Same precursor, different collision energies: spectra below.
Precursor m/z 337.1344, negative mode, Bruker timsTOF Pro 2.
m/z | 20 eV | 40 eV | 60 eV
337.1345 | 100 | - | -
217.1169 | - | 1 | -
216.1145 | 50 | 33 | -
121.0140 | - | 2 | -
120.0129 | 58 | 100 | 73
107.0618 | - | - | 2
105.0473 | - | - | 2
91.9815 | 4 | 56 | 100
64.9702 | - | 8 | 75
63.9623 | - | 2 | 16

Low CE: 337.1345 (C15H21N4O3S-) most intense. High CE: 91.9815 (CH2NO2S-) most intense.
1. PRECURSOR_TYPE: [M-H]-
2. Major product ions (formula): 216.1145 C12H14N3O-, 120.0129 C3H6NO2S-, 91.9815 CH2NO2S-, 64.9702 HO2S-, 63.9623 O2S-
3. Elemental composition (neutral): C15H22N4O3S
4. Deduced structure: O=C(c1n[nH]c2c1CCC2)N1CCCC(N2CCCS2(=O)=O)C1
